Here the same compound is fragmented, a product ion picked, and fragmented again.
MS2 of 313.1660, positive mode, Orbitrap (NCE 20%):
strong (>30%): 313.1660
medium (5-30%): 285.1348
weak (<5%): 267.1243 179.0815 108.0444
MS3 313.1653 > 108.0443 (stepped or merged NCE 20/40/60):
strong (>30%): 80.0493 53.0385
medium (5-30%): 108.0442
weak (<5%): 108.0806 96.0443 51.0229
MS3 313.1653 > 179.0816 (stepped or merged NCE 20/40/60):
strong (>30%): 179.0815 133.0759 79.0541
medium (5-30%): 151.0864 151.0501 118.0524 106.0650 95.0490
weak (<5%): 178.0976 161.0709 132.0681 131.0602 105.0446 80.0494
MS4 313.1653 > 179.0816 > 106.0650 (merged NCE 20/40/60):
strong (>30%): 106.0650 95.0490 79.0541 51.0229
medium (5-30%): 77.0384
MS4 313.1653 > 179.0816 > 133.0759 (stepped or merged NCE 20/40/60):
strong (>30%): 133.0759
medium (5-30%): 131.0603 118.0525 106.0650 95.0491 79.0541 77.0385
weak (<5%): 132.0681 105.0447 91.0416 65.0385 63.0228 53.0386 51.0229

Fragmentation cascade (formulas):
C17H21N4O2+ -(C11H15N3O)-> C6H6NO+
C17H21N4O2+ -(C8H10N2)-> C9H11N2O2+ -(C2H3NO2)-> C7H8N+
C17H21N4O2+ -(C8H10N2)-> C9H11N2O2+ -(CH2O2)-> C8H9N2+
Question: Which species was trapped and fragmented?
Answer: [M+H]+
Question: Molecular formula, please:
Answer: C17H20N4O2
Question: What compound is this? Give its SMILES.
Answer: C(=O)(NCc1ccnc(OCC)c1)c1ncnc2c1CCCC2
